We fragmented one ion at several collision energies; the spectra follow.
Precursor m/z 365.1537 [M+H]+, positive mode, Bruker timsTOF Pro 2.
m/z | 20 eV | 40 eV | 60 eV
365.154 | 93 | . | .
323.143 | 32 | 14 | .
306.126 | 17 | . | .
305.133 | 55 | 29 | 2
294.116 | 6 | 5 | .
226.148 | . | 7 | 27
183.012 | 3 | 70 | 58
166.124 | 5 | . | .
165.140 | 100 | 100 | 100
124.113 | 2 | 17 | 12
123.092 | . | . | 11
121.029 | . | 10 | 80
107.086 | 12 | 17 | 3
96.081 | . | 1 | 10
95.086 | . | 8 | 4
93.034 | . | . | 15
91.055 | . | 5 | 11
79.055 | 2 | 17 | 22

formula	C18H24N2O4S
smiles	CC(=O)N1CCCC1C1CCCN1C(=O)c1ccc(S(C)(=O)=O)cc1
